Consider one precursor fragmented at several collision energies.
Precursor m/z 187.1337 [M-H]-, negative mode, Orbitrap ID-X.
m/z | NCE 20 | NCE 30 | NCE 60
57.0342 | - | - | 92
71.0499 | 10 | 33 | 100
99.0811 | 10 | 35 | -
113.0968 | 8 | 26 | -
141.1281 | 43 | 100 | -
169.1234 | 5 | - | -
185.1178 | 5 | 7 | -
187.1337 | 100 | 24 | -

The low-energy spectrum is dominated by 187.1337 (C10H19O3-), the high-energy spectrum by 71.0499 (C4H7O-).
Question: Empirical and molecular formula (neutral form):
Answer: C10H20O3
Question: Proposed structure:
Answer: CCCCCC(O)CCCC(=O)O
Question: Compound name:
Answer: 5-hydroxydecanoic acid
